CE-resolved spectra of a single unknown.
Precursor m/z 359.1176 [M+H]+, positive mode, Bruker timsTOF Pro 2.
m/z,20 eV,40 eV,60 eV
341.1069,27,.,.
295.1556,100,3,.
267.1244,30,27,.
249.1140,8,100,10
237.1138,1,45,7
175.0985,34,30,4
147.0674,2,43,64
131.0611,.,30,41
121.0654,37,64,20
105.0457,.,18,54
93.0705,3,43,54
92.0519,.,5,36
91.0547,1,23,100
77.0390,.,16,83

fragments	341.1069 C17H17N4O2S+, 175.0985 C9H11N4+, 147.0674 C7H7N4+, 121.0654 C8H9O+, 93.0705 C7H9+, 91.0547 C7H7+, 77.0390 C6H5+
formula	C17H18N4O3S
name	[4-({[4-ethyl-5-(pyridin-2-yl)-4H-1,2,4-triazol-3-yl]sulfonyl}methyl)phenyl]methanol
smiles	CCn1c(-c2ccccn2)nnc1S(=O)(=O)Cc1ccc(CO)cc1
